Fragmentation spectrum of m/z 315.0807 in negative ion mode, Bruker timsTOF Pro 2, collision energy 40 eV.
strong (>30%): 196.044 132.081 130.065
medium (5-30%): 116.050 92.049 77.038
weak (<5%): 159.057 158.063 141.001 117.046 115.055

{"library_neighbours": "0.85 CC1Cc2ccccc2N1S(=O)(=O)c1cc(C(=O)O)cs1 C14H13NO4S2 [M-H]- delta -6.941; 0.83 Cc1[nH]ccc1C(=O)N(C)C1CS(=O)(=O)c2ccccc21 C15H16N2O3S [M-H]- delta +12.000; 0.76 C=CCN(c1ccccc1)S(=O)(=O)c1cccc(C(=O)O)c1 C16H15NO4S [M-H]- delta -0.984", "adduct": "[M-H]-", "neutral_mass": "316.0882", "formula": "C16H16N2O3S", "fragments": "196.044 C9H10NO2S-, 132.081 C9H10N-, 130.065 C9H8N-", "smiles": "O=C(Nc1ccccc1)N1CCS(=O)(=O)c2ccccc2C1"}
